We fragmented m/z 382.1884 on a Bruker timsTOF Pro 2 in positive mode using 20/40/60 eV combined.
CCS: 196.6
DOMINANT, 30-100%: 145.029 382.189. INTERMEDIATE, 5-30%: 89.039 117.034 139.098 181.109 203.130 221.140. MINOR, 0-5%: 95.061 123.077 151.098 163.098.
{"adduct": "[M+H]+", "candidate_formulas": "C20H23N5O3 (+2.7 ppm), C11H26F3N5O6 (-6.3 ppm), C17H29F2NO4S (+6.8 ppm); 58 CHNOPSFCl formulas within 10 ppm", "formula": "C20H23N5O3", "fragments": "221.140 C11H17N4O+, 203.130 C11H15N4+, 181.109 C8H13N4O+, 145.029 C9H5O2+, 117.034 C8H5O+", "groups": "amide, alcohol, benzene ring, pyrrolidine, furan, pyrimidine", "smiles": "CN(C)c1cc(N2CC(O)CC2CNC(=O)c2ccc3ccoc3c2)ncn1"}
